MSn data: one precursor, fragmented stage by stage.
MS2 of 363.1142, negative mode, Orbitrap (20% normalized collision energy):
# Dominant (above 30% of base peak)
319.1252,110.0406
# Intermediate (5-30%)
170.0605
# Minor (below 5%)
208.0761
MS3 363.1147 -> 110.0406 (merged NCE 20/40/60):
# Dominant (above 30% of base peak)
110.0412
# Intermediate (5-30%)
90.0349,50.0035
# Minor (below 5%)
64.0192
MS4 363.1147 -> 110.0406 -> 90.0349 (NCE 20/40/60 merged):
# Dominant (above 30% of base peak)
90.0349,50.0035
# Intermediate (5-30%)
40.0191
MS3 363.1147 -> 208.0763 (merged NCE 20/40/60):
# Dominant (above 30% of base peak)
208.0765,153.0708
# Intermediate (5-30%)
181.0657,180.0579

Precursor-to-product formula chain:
C21H16FN2O3- -(C15H11NO3)-> C6H5FN- -(FH)-> C6H4N-
C21H16FN2O3- -(C7H6FNO2)-> C14H10NO-
ADDUCT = [M-H]-
FORMULA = C21H17FN2O3
SMILES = O=C(NCC1CN(c2ccc(F)cc2)C(=O)O1)c1cccc2ccccc12
